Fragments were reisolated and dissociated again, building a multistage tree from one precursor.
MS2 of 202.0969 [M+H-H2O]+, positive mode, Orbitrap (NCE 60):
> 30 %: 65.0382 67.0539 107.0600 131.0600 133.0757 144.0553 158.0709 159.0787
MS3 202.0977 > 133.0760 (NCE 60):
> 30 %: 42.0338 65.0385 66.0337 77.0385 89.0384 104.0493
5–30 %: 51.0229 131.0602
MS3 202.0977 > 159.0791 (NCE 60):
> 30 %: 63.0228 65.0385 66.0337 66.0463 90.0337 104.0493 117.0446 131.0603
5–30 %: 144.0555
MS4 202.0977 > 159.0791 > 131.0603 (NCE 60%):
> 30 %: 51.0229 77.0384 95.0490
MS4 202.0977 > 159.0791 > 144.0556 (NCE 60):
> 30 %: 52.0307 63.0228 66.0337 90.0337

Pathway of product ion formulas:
C11H12N3O+ -(C2H3O)-> C9H9N3+ -(CH2N)-> C8H7N2+
C11H12N3O+ -(C2H3O)-> C9H9N3+ -(CH3)-> C8H6N3+
Q: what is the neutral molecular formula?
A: C11H13N3O2
Q: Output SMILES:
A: Cc1cc(C(=O)O)c(C)n1-c1ccn(C)n1
